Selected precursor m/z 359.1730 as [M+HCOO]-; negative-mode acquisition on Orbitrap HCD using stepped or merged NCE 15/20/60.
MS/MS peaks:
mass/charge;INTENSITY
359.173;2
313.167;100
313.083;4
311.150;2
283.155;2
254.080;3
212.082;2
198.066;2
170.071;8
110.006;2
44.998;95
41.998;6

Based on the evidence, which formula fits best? C17H22N4O2. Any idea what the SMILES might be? CCC(C)C(CO)NC(=O)c1cccc(Nc2ncccn2)c1.
